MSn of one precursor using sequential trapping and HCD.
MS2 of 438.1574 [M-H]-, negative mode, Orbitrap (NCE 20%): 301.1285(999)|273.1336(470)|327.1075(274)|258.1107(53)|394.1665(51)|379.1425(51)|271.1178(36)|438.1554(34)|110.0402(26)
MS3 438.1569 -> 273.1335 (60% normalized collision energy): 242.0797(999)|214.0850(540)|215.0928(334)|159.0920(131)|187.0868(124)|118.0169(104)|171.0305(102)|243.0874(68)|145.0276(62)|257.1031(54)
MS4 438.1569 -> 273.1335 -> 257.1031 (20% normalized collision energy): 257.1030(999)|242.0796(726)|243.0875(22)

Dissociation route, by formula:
C22H21FN5O4- -(C8H4FNO2)-> C14H17N4O2- -(CH4)-> C13H13N4O2-
Formula	C22H22FN5O4
Smiles	n1c(CCC)nn2c(=O)n(CC(=O)Nc3ccc(F)cc3)c3cc(OC)c(OC)cc3c12
